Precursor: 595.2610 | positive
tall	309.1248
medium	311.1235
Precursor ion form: [2M+Na]+
Monoisotopic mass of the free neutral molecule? 286.1351
Which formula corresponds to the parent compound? C13H22N2O3S
Identify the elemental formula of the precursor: C26H44N4NaO6S2+
MS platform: Bruker timsTOF Pro 2
Energy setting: 20 eV
Collision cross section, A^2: 245.9
